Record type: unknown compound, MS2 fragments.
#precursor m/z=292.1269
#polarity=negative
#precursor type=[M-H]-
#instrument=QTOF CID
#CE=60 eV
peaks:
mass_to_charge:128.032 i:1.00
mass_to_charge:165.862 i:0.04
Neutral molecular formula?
C15H17F2N3O
SMILES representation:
Cc1nn(C)c(C)c1CCC(=O)Nc1ccc(F)c(F)c1
